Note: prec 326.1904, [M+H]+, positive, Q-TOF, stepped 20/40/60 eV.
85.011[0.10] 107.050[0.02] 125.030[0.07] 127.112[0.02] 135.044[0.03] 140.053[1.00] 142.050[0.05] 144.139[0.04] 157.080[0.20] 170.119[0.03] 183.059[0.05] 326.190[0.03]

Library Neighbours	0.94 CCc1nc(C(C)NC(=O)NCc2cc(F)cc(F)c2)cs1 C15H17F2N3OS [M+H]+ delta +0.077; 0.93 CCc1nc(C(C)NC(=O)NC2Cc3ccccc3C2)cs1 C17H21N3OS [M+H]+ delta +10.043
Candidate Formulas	C16H27N3O2S (+2.2 ppm), C15H29ClFNO3 (+3.5 ppm), C18H25F2NO2 (-6.8 ppm), C9H24FN9OS (+7.0 ppm); 26 CHNOPSFCl formulas within 10 ppm
Formula	C16H27N3O2S
Fragments	183.059 C8H11N2OS+; 157.080 C7H13N2S+; 144.139 C8H18NO+; 140.053 C7H10NS+; 125.030 C6H7NS+
Groups	urea, thiazole
Smiles	CCc1nc(C(C)NC(=O)NC(C)CCC2CCCO2)cs1
Name	3-[1-(2-ethyl-1,3-thiazol-4-yl)ethyl]-1-[4-(oxolan-2-yl)butan-2-yl]urea
